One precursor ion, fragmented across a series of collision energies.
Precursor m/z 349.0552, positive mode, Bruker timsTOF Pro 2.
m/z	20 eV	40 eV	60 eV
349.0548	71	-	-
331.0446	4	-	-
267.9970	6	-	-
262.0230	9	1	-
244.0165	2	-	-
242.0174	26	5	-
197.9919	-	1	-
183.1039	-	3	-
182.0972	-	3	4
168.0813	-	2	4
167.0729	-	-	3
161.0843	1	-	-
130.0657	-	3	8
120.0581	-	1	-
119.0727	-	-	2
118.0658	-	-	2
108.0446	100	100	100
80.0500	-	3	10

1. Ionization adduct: [M+H]+
2. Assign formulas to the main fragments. 242.0174 C10H13BrNO+; 108.0446 C6H6NO+
3. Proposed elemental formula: C16H17BrN2O2
4. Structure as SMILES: Cc1[nH]ccc1C(=O)N1CCOC(c2ccccc2Br)C1
